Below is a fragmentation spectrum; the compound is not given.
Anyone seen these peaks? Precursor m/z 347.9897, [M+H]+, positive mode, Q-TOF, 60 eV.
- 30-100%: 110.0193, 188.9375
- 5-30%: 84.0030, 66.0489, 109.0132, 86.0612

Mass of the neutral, [M+H]+ basis: 347.9897 - 1.0073 = 346.9824 Da
Elemental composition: C12H14BrNO4S, -0.8 ppm, RDBE 6.
Explained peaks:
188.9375 C6H6BrS+, loss of C6H9NO4
110.0193 C6H6S+, loss of C6H9BrNO4
86.0612 C4H8NO+, loss of C8H7BrO3S
84.0030 C4H4S+, loss of C8H11BrNO4
Interpreted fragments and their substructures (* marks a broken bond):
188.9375 *C(C)c1ccc(Br)s1
110.0193 *c1ccc(C(*)C)s1
86.0612 *C1COCCN1*
84.0030 *c1ccc(*)s1
The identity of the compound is CC(C(=O)N1CCOCC1C(=O)O)c1ccc(Br)s1, formula C12H14BrNO4S.
